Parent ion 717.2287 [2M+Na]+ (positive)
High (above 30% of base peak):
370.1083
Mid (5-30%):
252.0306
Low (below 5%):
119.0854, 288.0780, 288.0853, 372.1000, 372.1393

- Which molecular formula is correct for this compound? C18H21NO4S
- Hydrogen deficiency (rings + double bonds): 9
- Which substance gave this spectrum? N-[1-(2-methylphenyl)ethyl]-3,4-dihydro-2H-1,5-benzodioxepine-7-sulfonamide
- Please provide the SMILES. Cc1ccccc1C(C)NS(=O)(=O)c1ccc2c(c1)OCCCO2
- MS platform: Bruker timsTOF Pro 2
- Collision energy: 60 eV
- CCS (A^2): 264.3
